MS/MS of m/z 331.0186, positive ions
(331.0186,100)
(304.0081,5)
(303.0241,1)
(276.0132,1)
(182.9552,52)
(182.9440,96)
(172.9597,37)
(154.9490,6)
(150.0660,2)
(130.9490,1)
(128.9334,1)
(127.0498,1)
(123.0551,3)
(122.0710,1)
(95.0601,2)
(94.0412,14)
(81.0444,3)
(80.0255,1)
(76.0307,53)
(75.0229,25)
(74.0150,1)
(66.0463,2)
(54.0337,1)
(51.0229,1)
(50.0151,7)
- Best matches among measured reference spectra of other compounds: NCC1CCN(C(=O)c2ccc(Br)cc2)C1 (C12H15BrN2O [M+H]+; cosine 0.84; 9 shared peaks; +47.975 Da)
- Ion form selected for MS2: [M+H]+
- Anyone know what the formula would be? C14H11BrN4O
- What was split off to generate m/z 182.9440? C7H8N4
- How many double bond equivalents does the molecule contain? 11
- Top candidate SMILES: Cc1cc2ncc(NC(=O)c3cccc(Br)c3)cn2n1
- Which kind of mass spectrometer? Orbitrap ID-X, MSn scans merged into one pseudo-MS2
- CE: NCE 20/40/45/60 merged
